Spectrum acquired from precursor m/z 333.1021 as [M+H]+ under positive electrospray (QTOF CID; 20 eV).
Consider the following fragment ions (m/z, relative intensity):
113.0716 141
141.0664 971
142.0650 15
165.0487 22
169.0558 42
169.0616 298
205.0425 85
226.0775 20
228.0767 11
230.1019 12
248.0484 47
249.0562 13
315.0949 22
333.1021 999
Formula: C15H16N4O3S
Smiles: N1(CC(=O)Nc2sc3c(c2C#N)CCC3)C(=O)NC(C)(C)C1=O
